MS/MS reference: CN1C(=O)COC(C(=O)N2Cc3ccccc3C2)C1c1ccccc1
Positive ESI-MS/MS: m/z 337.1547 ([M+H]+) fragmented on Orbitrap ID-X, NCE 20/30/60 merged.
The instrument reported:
44.0493:2 72.0440:4 91.0539:22 100.0389:8 103.0539:2
105.0695:2 117.0569:4 118.0647:23 119.0488:23 120.0804:55
128.0491:3 132.0804:3 144.0804:4 146.0597:100 190.0860:2
218.0811:4 278.1178:3 279.1496:2 306.1126:2
